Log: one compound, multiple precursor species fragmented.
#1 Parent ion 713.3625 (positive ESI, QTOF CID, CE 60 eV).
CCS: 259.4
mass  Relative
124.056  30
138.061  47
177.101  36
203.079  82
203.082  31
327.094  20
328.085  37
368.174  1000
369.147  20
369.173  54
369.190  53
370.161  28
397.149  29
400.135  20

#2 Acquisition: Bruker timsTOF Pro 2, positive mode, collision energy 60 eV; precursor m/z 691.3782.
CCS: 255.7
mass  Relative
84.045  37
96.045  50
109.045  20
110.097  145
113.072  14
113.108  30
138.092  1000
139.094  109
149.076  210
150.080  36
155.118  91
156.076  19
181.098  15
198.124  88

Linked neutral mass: 345.1866 from 713.3625 as [2M+Na]+, 345.1855 from 691.3782 as [2M+H]+
{"formula": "C19H24FN3O2", "fragments": "from the [2M+H]+ precursor, 198.124 C9H16N3O2+, 155.118 C8H15N2O+, 149.076 C10H10F+, 138.092 C8H12NO+, 110.097 C7H12N+", "smiles": "CC1CC1N1CC(NC(=O)NC2(c3cccc(F)c3)CCC2)CC1=O"}
